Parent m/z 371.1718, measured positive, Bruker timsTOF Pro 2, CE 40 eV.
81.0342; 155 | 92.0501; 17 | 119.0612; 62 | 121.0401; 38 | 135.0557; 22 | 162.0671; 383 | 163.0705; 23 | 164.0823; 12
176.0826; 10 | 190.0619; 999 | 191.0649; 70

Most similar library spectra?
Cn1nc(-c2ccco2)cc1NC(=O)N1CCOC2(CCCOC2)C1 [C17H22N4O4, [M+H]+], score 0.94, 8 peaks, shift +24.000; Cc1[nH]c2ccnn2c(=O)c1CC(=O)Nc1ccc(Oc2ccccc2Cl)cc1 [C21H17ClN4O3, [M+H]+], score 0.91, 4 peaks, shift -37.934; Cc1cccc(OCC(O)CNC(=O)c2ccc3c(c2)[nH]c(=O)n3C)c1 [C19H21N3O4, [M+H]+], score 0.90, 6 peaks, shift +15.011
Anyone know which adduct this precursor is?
[M+H]+
Provide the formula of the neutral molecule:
C19H22N4O4
What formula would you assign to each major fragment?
190.0619 C9H8N3O2+; 162.0671 C8H8N3O+; 81.0342 C5H5O+
Proposed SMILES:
Cn1nc(-c2ccco2)cc1NC(=O)N(Cc1ccco1)CC1CCCO1
